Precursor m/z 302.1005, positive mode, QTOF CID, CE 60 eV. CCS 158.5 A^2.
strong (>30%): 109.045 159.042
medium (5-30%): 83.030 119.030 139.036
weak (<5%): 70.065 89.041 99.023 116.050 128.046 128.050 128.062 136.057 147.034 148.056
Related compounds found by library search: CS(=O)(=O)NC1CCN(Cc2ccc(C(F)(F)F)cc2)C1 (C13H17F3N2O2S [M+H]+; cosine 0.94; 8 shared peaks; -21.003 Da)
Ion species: [M+H]+
Molecular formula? C14H14F3NO3
Precursor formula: C14H15F3NO3+
Assigned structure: O=C(O)CN(C(=O)Cc1ccccc1C(F)(F)F)C1CC1
